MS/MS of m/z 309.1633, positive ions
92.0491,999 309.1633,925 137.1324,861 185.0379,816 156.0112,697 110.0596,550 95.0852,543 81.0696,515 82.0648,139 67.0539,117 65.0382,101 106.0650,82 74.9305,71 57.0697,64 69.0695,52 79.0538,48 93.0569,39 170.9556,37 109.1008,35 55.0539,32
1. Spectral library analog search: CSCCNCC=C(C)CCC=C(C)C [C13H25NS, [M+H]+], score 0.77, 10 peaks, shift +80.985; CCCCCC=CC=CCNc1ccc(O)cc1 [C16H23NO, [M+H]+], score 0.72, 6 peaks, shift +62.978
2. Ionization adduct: [M+H]+
3. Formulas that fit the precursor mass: C14H18F2N6 (-0.3 ppm), C16H24N2O2S (+0.6 ppm), C11H25ClN6S (+3.3 ppm), C11H19F3N6O (-4.0 ppm); 13 CHNOPSFCl formulas within 5 ppm
4. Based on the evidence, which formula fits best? C16H24N2O2S
5. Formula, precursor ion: C16H25N2O2S+
6. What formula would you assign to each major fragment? 185.0379 C7H9N2O2S+; 156.0112 C6H6NO2S+; 137.1324 C10H17+; 95.0852 C7H11+; 92.0491 C6H6N+
7. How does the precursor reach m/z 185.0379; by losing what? C9H16
8. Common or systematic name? 3-[(1,3,3-trimethyl-6-azabicyclo[3.2.1]oct-6-yl)sulfonyl]phenylamine
9. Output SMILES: CC1(C)CC2CC(C)(CN2S(=O)(=O)c2cccc(N)c2)C1
10. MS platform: Orbitrap ID-X
11. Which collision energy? stepped or merged NCE 20/30/60
